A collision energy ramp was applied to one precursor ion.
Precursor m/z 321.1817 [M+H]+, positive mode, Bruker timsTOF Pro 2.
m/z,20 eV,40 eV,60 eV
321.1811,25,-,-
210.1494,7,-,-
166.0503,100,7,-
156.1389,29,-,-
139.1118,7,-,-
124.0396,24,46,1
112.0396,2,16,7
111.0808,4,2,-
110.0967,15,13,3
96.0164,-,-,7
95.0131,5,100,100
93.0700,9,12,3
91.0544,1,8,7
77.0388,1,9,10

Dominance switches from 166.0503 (C8H8NO3+) to 95.0131 (C5H3O2+) across the collision energy range.
FRAGMENTS	166.0503 C8H8NO3+, 156.1389 C9H18NO+, 124.0396 C6H6NO2+, 112.0396 C5H6NO2+, 110.0967 C7H12N+, 95.0131 C5H3O2+, 93.0700 C7H9+
FORMULA	C17H24N2O4
SMILES	CCOC1CC(NC(=O)CCNC(=O)c2ccco2)C12CCC2
